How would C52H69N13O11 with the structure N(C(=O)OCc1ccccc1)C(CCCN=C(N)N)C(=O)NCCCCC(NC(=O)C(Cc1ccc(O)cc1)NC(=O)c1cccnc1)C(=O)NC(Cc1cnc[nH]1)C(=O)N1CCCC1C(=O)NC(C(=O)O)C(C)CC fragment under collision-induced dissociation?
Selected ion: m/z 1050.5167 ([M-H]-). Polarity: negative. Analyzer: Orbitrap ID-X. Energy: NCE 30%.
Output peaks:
429.1991:100 284.1028:69 942.4562:68 364.1974:62 227.1394:51 455.2044:34 412.1736:22 411.2110:21
